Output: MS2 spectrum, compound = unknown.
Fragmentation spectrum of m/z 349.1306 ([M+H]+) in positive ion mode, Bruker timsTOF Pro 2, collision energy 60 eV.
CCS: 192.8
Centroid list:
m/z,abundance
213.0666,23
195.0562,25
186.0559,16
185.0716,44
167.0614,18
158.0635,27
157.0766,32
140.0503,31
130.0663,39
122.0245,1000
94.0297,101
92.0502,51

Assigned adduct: [M+H]+. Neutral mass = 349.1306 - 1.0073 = 348.1233 Da.
Only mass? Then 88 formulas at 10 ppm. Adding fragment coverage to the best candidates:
C16H17FN4O4 -0.2 ppm, 98%
C17H21N2O4P -1.6 ppm, 98%
C10H18FN8O3P +2.8 ppm, 98%
C19H16N4O3 +3.1 ppm, 98%
C10H21N8O2PS -3.6 ppm, 98%
Rather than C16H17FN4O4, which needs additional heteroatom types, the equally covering C19H16N4O3 is selected (+3.1 ppm, RDBE 14).
Sub-formulas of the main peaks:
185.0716 C11H9N2O+, loss of C8H8N2O2
122.0245 C6H4NO2+, loss of C13H13N3O
94.0297 C5H4NO+, loss of C14H13N3O2
92.0502 C6H6N+, loss of C13H11N3O3
Substructure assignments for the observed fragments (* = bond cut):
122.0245 *C(=O)c1ccc(O)nc1
94.0297 *c1ccc(O)nc1
92.0502 *Cc1ccccn1
Best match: O=C(NCc1ccccn1)c1cccc(NC(=O)c2ccc(O)nc2)c1 [C19H16N4O3]
